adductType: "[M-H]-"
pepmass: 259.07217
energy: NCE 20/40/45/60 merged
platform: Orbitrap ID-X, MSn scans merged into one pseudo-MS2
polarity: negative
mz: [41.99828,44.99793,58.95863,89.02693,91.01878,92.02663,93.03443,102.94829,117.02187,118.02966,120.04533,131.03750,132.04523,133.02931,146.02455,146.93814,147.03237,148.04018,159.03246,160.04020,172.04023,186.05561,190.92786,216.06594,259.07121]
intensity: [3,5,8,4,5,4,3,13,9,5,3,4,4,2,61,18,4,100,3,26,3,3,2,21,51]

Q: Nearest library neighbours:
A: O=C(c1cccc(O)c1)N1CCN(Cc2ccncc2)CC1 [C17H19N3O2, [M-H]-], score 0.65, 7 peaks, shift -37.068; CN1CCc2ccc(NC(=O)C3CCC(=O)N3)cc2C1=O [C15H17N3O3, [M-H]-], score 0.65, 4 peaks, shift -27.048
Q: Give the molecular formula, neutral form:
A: C13H12N2O4
Q: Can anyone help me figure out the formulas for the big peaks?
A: 216.06594 C12H10NO3-, 160.04020 C9H6NO2-, 148.04018 C8H6NO2-, 146.02455 C8H4NO2-, 118.02966 C7H4NO-, 117.02187 C7H3NO-, 92.02663 C6H4O-, 91.01878 C6H3O-
Q: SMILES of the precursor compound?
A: O=C1CCC(N2Cc3cc(O)ccc3C2=O)C(=O)N1
